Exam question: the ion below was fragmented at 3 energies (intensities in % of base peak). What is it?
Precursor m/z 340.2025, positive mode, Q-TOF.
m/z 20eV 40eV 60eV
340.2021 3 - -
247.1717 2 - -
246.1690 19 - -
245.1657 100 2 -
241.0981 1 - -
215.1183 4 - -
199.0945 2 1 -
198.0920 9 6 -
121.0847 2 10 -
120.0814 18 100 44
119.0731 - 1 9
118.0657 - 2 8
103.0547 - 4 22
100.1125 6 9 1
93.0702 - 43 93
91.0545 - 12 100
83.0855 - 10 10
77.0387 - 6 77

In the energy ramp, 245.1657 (C15H21N2O+) starts as the base peak and 91.0545 (C7H7+) ends as it.
- Precursor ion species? [M+H]+
- Which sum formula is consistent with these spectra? C20H25N3O2
- Candidate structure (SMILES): C1(CNC(=O)NCc2ccc(Cn3ccccc3=O)cc2)CCCC1
